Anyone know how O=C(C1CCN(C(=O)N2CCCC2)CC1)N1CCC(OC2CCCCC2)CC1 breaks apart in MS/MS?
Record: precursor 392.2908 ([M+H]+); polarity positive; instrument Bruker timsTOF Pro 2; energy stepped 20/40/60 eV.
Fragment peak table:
mass/charge	Relative intensity	Annotation
84.082	9	C5H10N+
98.060	5	C5H8NO+
102.092	2	C5H12NO+
110.061	6	C6H8NO+
128.071	6	C6H10NO2+
138.056	2	C7H8NO2+
167.082	6	C8H11N2O2+
178.123	6	C11H16NO+
196.134	12	C11H18NO2+
209.129	5	C11H17N2O2+
221.129	7	C12H17N2O2+
239.140	13	C12H19N2O3+
277.228	6	C17H29N2O+
278.216	4
321.218	54	C18H29N2O3+
392.293	100	C22H38N3O3+
Collision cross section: 204.3
